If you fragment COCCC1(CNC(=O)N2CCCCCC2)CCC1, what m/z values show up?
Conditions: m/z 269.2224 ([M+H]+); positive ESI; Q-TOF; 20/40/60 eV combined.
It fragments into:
INTENSE:
100.1126,126.0917,237.1967,269.2229
MODERATE:
83.0862,95.0860,98.0969,138.0918,143.1183,170.1180
FAINT:
70.0658,81.0705
CCS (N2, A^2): 166.5
